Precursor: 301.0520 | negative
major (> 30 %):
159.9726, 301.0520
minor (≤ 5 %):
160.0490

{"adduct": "[M-H]-", "candidate_formulas": "C13H16Cl2N2O2 (+1.3 ppm), C10H17Cl2FN2O3 (-2.5 ppm), C11H15ClN4O2S (-3.8 ppm), C11H14N2O6S (+6.7 ppm), C9H16FO8P (+8.6 ppm); 67 CHNOPSFCl formulas within 10 ppm", "formula": "C13H16Cl2N2O2", "fragments": "159.9726 C6H4Cl2N-", "groups": "amide, alcohol, tertiary amine, benzene ring, pyrrolidine, aryl chloride", "smiles": "O=C(Nc1cc(Cl)cc(Cl)c1)C1CCCN1CCO", "name": "N-(3,5-dichlorophenyl)-1-(2-hydroxyethyl)pyrrolidine-2-carboxamide", "instrument": "Bruker timsTOF Pro 2", "collision_energy": "20 eV", "ccs": "168.9"}
